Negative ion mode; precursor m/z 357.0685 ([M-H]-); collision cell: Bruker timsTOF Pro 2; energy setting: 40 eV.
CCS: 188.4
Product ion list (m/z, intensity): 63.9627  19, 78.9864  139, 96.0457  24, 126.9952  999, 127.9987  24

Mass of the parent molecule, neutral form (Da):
358.0754
What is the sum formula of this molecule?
C15H19ClN2O4S
Give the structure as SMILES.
O=C(NC1CCS(=O)(=O)C1)N1CCC(Oc2ccc(Cl)cc2)C1
What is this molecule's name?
3-(4-chlorophenoxy)-N-(1,1-dioxo-1lambda6-thiolan-3-yl)pyrrolidine-1-carboxamide
